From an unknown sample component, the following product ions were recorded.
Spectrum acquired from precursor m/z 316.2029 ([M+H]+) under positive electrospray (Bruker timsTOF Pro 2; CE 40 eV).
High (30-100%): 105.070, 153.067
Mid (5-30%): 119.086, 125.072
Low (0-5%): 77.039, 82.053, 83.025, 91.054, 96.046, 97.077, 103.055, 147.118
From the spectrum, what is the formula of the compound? C18H25N3O2. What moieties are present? amide; benzene ring. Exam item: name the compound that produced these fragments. 4-(3-methyl-1,2,4-oxadiazol-5-yl)-N-[2-methyl-2-(2-methylphenyl)propyl]butanamide. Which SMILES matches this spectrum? Cc1noc(CCCC(=O)NCC(C)(C)c2ccccc2C)n1.
